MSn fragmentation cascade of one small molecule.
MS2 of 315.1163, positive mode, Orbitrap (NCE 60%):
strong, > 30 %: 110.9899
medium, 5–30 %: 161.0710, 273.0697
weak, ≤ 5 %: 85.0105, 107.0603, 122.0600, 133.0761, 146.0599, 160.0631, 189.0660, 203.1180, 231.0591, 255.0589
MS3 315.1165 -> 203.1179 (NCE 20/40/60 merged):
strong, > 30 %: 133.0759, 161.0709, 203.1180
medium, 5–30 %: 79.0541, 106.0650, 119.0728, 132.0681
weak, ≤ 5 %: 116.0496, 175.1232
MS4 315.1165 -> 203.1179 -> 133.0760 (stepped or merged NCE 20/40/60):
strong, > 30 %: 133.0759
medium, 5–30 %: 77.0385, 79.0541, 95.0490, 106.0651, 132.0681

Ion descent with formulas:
C17H19N2O2S+ -(C5H4OS)-> C12H15N2O+ -(C4H6O)-> C8H9N2+
1. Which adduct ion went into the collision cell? [M+H]+
2. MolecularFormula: C17H18N2O2S
3. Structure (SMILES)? CCCN1C(=O)CCc2cc(NC(=O)c3cccs3)ccc21
